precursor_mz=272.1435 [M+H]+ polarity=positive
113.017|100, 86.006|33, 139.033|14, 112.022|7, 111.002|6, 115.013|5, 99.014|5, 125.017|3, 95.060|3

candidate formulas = C12H21N3O2S (+2.9 ppm), C11H23ClFNO3 (+4.3 ppm), C8H21N3O7 (-6.4 ppm); 16 CHNOPSFCl formulas within 10 ppm
formula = C12H21N3O2S
fragments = 139.033 C6H7N2S+; 125.017 C5H5N2S+; 113.017 C4H5N2S+; 112.022 C5H6NS+; 111.002 C4H3N2S+; 86.006 C3H4NS+
smiles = COCC(O)CNC1CCN(c2nccs2)CC1
name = (2R)-1-methoxy-3-{[1-(1,3-thiazol-2-yl)piperidin-4-yl]amino}propan-2-ol
instrument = Bruker timsTOF Pro 2
collision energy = 60 eV
ccs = 160.1
